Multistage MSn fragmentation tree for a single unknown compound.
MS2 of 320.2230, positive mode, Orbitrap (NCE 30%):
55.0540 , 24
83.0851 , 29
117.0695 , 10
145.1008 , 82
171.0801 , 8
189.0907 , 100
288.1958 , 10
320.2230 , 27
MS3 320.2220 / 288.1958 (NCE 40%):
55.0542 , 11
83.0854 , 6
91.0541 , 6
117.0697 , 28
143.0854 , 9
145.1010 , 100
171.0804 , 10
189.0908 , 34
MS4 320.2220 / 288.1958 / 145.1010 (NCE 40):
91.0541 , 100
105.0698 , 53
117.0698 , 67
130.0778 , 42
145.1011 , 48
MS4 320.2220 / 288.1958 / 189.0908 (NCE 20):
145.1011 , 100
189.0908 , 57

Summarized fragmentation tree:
C19H30NO3+, minus CH4O gives C18H26NO2+, minus C7H13NO2 gives C11H13+
C19H30NO3+, minus CH4O gives C18H26NO2+, minus C6H13N gives C12H13O2+
How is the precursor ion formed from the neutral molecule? [M+H]+. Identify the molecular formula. C19H29NO3. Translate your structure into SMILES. COCC(CC(C)C)NCC1CCCc2ccc(C(=O)O)cc21.
